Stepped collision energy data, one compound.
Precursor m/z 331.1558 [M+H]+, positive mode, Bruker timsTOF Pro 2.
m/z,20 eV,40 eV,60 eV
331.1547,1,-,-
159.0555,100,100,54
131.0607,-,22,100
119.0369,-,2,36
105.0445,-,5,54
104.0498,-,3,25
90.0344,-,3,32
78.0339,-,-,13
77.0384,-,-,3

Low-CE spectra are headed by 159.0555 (C9H7N2O+); high-CE spectra are headed by 131.0607 (C8H7N2+).
- Chemical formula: C20H18N4O
- Compound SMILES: C=CCN(Cc1ccc(C#N)cc1)C(=O)c1nc(C)n2ccccc12
- So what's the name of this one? N-[(4-cyanophenyl)methyl]-3-methyl-N-(prop-2-en-1-yl)imidazo[1,5-a]pyridine-1-carboxamide
